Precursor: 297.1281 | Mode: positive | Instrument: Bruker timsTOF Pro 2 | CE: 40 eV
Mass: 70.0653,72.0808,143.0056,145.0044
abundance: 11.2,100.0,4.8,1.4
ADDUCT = [M+H]+
FORMULA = C14H18ClFN4
FRAGMENTS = 143.0056 C7H5ClF+, 72.0808 C4H10N+, 70.0653 C4H8N+
SMILES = CN(C)CCn1cc(NCc2ccc(Cl)cc2F)cn1
